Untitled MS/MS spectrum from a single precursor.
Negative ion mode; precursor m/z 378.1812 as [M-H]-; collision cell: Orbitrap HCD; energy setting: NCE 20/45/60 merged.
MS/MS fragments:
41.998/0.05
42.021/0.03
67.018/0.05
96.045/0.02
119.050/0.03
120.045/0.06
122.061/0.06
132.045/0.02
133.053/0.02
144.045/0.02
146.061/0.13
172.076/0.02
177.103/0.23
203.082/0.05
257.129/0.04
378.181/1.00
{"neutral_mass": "379.1896", "diagnostic_ions": "41.998 = cyanate", "formula": "C22H25N3O3", "rdbe": "12", "groups": "amide; benzene ring; pyrrolidine", "smiles": "CN(C)C(=O)Cc1ccc(NC(=O)C2CCCN2C(=O)c2ccccc2)cc1"}
